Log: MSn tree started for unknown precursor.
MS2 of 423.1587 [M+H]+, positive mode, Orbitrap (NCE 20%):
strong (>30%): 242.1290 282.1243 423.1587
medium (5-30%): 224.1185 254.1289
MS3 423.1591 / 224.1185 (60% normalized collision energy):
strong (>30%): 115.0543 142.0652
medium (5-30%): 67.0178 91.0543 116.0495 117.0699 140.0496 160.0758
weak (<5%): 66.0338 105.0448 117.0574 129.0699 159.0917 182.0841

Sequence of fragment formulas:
C23H24ClN4O2+, minus C9H10ClNO2 gives C14H14N3+
FORMULA: C23H23ClN4O2
SMILES: Cc1ccc(NC(=O)COc2cc(C)nc(N3CCc4ccccc4C3)n2)c(Cl)c1
